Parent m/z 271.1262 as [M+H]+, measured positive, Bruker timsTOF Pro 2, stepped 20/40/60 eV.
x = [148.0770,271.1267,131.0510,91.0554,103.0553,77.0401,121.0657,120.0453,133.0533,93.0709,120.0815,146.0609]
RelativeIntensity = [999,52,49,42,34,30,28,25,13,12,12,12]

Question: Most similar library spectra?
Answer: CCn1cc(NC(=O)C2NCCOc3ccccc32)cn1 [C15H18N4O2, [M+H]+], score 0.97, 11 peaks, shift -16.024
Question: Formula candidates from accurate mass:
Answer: C10H17F3N2O3 (-0.8 ppm), C6H16F2N8S (+0.9 ppm), C13H16F2N2O2 (+3.5 ppm), C12H18N2O5 (-9.8 ppm); 22 CHNOPSFCl formulas within 10 ppm
Question: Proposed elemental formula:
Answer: C13H16F2N2O2
Question: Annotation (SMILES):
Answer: CC(F)(F)CNC(=O)C1NCCOc2ccccc21
